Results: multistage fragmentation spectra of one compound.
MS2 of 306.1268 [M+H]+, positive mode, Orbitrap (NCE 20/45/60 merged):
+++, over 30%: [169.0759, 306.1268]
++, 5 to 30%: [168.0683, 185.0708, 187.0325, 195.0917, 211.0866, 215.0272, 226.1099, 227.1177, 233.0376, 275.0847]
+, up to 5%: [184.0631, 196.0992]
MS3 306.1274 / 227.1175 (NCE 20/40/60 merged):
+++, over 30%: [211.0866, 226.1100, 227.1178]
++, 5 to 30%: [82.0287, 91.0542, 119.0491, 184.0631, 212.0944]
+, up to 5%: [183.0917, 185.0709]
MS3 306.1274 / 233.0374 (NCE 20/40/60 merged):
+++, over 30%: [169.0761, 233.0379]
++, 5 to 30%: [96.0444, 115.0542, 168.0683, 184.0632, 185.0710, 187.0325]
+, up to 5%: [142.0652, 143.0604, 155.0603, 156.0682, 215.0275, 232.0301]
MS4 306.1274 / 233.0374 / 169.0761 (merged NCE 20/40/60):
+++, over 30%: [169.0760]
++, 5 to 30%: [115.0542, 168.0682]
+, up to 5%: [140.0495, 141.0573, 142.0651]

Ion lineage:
C15H20N3O2S+, minus C4H11N gives C11H9N2O2S+, minus O2S gives C11H9N2+
1. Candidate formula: C15H19N3O2S
2. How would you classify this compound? Pyridinesulfonamides
3. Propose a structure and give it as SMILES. CNS(=O)(=O)c1cccnc1Nc1cccc(C(C)C)c1
